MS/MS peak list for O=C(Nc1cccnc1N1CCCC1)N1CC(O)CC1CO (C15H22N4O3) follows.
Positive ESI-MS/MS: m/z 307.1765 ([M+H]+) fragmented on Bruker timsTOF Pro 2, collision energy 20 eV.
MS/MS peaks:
mass=118.087 rel=8 annotation=C5H12NO2+ | mass=190.098 rel=100 annotation=C10H12N3O+ | mass=307.178 rel=36 annotation=C15H23N4O3+
